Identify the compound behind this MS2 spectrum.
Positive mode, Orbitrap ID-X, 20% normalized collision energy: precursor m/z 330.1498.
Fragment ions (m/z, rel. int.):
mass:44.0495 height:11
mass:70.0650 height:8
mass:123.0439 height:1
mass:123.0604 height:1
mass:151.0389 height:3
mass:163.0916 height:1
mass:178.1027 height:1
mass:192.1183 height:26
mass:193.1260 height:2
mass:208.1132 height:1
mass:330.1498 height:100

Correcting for [M+H]+, the parent compound comes out at 330.1498 - 1.0073 = 329.1425 Da.
Accurate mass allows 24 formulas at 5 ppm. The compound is C19H20FNO3 (-0.6 ppm, 10 rings plus double bonds).
Given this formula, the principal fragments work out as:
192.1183 C12H15FN+, loss of C7H6O3
151.0389 C8H7O3+, loss of C11H14FN
70.0650 C4H8N+, loss of C15H13FO3
44.0495 C2H6N+, loss of C17H15FO3
Matched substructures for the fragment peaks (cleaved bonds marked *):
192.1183 *CC1CNCCC1c1ccc(F)cc1
151.0389 *COc1ccc2c(c1)OCO2
Name: paroxetine; Formula: C19H20FNO3; SMILES: Fc1ccc(C2CCNCC2COc2ccc3c(c2)OCO3)cc1
